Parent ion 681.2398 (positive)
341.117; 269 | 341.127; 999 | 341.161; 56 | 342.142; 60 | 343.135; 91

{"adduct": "[2M+H]+", "neutral_mass": "340.1172", "formula": "C17H16N4O4", "instrument": "Bruker timsTOF Pro 2", "collision_energy": "20 eV", "ccs": "256.3"}
